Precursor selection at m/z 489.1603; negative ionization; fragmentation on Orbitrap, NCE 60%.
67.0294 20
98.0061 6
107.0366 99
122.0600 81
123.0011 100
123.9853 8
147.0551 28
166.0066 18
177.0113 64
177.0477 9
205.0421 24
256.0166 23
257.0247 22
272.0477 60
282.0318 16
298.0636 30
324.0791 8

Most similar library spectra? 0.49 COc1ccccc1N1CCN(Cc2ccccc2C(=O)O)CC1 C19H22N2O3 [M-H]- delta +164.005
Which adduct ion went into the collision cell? [M-H]-
Molecular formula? C26H26N4O4S
Precursor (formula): C26H25N4O4S-
Canonical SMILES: s1ccc2nc(N3CCCC(C(=O)Nc4cccc(OC)c4)C3)n(-c3cccc(OC)c3)c(=O)c12
What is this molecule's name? N-(3-METHOXYPHENYL)-1-[3-(3-METHOXYPHENYL)-4-OXO-3H,4H-THIENO[3,2-D]PYRIMIDIN-2-YL]PIPERIDINE-3-CARBOXAMIDE
